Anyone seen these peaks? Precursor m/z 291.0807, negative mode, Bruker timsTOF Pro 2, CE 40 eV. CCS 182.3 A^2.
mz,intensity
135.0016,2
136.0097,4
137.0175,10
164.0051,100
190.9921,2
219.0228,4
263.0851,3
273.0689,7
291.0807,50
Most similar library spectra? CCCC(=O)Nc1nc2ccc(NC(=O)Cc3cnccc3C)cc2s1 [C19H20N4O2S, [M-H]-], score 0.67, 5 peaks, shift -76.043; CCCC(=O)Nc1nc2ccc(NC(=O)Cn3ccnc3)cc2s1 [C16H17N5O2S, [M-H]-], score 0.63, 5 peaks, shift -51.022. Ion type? [M-H]-. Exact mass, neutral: 292.0882. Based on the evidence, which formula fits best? C14H16N2O3S. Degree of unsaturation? 8. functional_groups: amide, alcohol, benzene ring, thiazole. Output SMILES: O=C(Nc1ccc2[nH]c(=O)sc2c1)C1CCC(O)CC1.
